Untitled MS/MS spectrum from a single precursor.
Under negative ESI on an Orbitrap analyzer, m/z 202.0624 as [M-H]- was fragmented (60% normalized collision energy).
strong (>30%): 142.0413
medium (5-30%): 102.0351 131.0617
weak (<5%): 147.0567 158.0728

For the [M-H]- case the neutral comes to 202.0624 + 1.0073 = 203.0697 Da.
Even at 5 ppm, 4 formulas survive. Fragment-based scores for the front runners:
C10H9N3O2 +1.0 ppm, 100%
C5H12F3N3S -3.6 ppm, 0%
C7H13ClF3N +4.0 ppm, 0%
The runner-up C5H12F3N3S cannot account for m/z 142.0413, which C10H9N3O2 explains as C8H4N3-.
In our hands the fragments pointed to C10H9N3O2: +1.0 ppm, RDBE 8.
With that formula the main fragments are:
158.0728 C9H8N3-, loss of carbon dioxide (CO2)
142.0413 C8H4N3-, loss of acetic acid (C2H4O2)
131.0617 C8H7N2-, loss of C2HNO2
These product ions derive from c1cccc2ncnc(NCC(=O)O)c12, molecular formula C10H9N3O2.
